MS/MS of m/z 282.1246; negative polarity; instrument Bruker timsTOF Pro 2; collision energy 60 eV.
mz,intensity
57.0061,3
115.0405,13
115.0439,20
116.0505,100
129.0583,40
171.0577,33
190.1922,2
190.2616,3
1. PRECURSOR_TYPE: [M-H]-
2. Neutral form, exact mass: 283.1321
3. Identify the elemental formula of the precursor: C16H16N3O2-
4. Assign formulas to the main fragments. 171.0577 C10H7N2O-, 116.0505 C8H6N-, 115.0439 C8H5N-
5. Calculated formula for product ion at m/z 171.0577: C10H7N2O-
6. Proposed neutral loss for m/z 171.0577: C6H9NO
7. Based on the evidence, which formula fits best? C16H17N3O2
8. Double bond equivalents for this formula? 10
9. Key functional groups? amide; benzene ring; indole
10. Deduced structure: Cc1noc(C)c1CCNC(=O)c1cccc2[nH]ccc12
